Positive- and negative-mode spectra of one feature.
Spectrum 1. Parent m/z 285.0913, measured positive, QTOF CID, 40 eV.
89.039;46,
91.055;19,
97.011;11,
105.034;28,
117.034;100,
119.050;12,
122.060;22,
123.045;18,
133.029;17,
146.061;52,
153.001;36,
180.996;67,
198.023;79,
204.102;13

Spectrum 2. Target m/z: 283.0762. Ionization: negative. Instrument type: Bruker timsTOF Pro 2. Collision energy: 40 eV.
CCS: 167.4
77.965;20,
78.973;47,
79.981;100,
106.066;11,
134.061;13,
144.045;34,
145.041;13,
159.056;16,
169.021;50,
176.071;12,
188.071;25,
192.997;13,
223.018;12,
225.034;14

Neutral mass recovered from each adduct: 284.0840 from 285.0913 as [M+H]+; 284.0835 from 283.0762 as [M-H]-.
Question: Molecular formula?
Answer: C12H16N2O4S
Question: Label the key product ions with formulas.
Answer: from the [M-H]- precursor, 188.071 C11H10NO2-; 169.021 C7H7NO2S-; 144.045 C9H6NO-; 79.981 H2NO2S-; 78.973 HNO2S-
Question: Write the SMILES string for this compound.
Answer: Cc1c(C(=O)N2CC(C)(O)C2)cccc1S(N)(=O)=O
